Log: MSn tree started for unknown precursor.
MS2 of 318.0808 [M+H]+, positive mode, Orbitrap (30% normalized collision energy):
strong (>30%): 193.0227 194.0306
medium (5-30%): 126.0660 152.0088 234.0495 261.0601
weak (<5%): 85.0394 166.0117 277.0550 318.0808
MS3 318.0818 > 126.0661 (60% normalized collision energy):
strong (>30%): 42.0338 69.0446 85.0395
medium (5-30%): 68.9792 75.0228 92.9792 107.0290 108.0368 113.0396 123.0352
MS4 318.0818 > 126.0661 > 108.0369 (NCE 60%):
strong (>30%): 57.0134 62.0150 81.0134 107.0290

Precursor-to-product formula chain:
C14H13FN5OS+ -(C9H5FN2S)-> C5H8N3O+
Formula	C14H12FN5OS
Class	Azoles / Thiazoles
Smiles	CC(=NNc1nc(-c2ccc(F)cc2)cs1)c1nonc1C
